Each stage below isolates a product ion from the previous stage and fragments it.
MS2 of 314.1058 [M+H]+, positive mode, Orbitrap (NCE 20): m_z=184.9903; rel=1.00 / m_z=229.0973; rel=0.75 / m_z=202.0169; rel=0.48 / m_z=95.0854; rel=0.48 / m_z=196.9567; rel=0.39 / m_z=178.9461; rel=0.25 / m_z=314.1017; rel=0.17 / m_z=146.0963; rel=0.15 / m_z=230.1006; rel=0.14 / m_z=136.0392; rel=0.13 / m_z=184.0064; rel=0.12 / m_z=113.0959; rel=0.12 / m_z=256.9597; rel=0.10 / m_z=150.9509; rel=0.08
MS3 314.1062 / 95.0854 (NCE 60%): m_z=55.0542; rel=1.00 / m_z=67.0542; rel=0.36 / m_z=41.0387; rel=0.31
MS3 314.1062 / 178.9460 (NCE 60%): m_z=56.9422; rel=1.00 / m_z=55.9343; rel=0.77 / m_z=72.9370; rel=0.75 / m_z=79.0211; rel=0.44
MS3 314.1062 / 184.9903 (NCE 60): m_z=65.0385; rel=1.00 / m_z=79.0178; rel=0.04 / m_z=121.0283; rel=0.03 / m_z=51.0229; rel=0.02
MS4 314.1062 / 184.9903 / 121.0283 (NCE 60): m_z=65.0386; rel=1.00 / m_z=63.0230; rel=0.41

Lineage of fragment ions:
C14H20NO5S+, minus C7H9NO5S gives C7H11+
C14H20NO5S+, minus C7H15NO gives C7H5O4S+, minus O2S gives C7H5O2+
FORMULA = C14H19NO5S
SMILES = CC(C)C(C)CC(=O)NS(=O)(=O)c1ccc2c(c1)OCO2
